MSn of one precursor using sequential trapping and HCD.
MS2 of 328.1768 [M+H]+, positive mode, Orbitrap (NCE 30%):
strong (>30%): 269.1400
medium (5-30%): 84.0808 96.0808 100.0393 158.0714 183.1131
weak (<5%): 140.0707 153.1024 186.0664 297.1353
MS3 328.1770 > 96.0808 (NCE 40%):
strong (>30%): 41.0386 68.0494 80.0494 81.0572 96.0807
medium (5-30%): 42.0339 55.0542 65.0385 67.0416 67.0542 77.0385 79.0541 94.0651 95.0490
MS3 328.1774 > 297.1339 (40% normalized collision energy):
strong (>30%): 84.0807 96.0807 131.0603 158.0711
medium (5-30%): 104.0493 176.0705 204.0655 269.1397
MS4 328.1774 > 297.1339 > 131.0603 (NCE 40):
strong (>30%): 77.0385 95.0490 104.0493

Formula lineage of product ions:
C17H22N5O2+ -(C11H12N4O2)-> C6H10N+
C17H22N5O2+ -(CH5N)-> C16H17N4O2+ -(C8H10N2O2)-> C8H7N2+
{"formula": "C17H21N5O2", "smiles": "CNC(=O)C1CCCCN1C(=O)Cn1cnc(-c2ccccc2)n1"}
